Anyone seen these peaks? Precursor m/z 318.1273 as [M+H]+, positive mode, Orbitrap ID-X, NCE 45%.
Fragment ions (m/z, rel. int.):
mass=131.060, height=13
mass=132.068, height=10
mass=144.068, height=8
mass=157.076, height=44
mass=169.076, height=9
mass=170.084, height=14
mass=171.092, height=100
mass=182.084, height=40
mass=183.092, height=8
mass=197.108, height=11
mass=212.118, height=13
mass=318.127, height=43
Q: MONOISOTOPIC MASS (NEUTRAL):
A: 317.1198
Q: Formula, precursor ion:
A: C16H20N3O2S+
Q: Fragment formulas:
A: 182.084 C12H10N2+; 171.092 C11H11N2+; 170.084 C11H10N2+; 157.076 C10H9N2+; 131.060 C8H7N2+
Q: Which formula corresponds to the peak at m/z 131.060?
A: C8H7N2+
Q: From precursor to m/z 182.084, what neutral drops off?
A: C4H10NO2S
Q: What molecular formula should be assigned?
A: C16H19N3O2S
Q: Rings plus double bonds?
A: 9
Q: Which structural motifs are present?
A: sulfonamide, pyridine, piperidine
Q: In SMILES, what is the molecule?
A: O=S(=O)(C1CC1)N1CCC(c2ccc3cccnc3n2)CC1
